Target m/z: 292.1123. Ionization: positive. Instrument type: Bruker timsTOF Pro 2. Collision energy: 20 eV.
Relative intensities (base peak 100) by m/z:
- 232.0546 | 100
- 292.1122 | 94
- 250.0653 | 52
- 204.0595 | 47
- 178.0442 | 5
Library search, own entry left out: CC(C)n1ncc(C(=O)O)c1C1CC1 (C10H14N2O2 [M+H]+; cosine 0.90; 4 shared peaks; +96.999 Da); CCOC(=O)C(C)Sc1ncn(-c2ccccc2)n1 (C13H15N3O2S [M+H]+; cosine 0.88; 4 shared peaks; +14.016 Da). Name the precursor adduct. [M+H]+. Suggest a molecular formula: C14H17N3O2S. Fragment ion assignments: 250.0653 C11H12N3O2S+; 232.0546 C11H10N3OS+; 204.0595 C10H10N3S+. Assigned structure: CCCOC(=O)C(C)Sc1ncn(-c2ccccc2)n1. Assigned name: propyl 2-[(1-phenyl-1H-1,2,4-triazol-3-yl)sulfanyl]propanoate.
